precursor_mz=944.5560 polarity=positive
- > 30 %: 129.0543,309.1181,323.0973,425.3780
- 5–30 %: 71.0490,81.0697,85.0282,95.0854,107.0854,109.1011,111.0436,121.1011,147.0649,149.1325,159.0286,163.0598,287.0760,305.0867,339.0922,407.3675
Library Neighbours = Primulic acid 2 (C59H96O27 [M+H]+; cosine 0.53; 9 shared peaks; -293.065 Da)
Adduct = [M+NH4]+
Formula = C48H78O17
Fragments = 425.3780 C30H49O+; 309.1181 C12H21O9+; 129.0543 C6H9O3+
Smiles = CC1OC(OC2C(OC3C(OC4CCC5(C)C(CCC6(C)C5CC=C5C7CC(C)(C)CC(O)C7(C)CCC56C)C4(C)C)OC(C(=O)O)C(O)C3O)OC(CO)C(O)C2O)C(O)C(O)C1O
Instrument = Orbitrap ID-X, MSn scans merged into one pseudo-MS2
Collision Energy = stepped or merged NCE 15/20/40/60
